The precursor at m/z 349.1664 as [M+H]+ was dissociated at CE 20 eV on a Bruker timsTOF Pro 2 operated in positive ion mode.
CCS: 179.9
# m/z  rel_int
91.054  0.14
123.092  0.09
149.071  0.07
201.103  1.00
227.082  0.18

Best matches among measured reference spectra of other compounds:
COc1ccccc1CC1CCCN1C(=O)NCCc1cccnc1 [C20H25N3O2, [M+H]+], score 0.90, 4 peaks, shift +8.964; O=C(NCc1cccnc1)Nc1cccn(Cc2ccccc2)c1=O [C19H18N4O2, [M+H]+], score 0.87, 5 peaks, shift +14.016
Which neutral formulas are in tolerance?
C20H20N4O2 (+1.4 ppm), C16H29Cl2F3 (-2.1 ppm), C16H26ClFN2O3 (-7.1 ppm); 62 CHNOPSFCl formulas within 10 ppm
Molecular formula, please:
C20H20N4O2
Unsaturation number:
13
What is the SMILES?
CC(NC(=O)Nc1cccn(Cc2ccccc2)c1=O)c1ccncc1
Identify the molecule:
3-(1-benzyl-2-oxo-1,2-dihydropyridin-3-yl)-1-[1-(pyridin-4-yl)ethyl]urea
